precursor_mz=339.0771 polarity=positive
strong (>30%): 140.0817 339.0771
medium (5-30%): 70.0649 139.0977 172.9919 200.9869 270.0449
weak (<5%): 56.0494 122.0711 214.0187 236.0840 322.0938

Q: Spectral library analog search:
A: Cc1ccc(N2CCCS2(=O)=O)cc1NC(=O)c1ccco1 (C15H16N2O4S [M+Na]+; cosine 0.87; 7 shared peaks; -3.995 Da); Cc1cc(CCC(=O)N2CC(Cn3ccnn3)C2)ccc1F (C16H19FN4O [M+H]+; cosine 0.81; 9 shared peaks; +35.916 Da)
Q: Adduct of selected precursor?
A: [M+H]+
Q: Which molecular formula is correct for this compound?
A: C15H16Cl2N4O
Q: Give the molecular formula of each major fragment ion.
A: 172.9919 C8H7Cl2+; 139.0977 C6H11N4+; 70.0649 C4H8N+
Q: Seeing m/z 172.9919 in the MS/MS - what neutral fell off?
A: C7H10N4O
Q: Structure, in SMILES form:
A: C1(Cn2ccnn2)CN(C(=O)CCc2c(Cl)cccc2Cl)C1
Q: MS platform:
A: Orbitrap ID-X
Q: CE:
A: NCE 20
